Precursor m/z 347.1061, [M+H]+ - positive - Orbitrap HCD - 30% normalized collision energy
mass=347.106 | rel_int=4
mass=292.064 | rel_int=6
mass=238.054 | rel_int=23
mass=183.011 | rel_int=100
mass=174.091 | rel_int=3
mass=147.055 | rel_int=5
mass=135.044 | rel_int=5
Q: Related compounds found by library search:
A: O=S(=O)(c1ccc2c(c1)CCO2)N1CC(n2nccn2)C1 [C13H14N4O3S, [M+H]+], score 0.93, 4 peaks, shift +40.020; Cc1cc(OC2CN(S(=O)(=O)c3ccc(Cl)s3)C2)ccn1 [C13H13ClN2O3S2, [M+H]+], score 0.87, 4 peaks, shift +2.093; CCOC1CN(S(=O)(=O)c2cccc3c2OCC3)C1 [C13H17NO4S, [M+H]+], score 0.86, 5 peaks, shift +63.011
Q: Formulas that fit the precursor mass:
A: C11H17F3N2O7 (+0.1 ppm), C17H18N2O4S (+0.3 ppm), C12H21F2O7P (-1.4 ppm), C9H18Cl2F2N8 (-3.3 ppm), C11H21Cl2FN4O3 (+3.9 ppm); 49 CHNOPSFCl formulas within 5 ppm
Q: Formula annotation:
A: C17H18N2O4S
Q: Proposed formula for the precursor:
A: C17H19N2O4S+
Q: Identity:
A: 4-{[1-(2,3-dihydro-1-benzofuran-5-sulfonyl)azetidin-3-yl]oxy}-2-methylpyridine
Q: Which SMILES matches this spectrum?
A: Cc1cc(OC2CN(S(=O)(=O)c3ccc4c(c3)CCO4)C2)ccn1
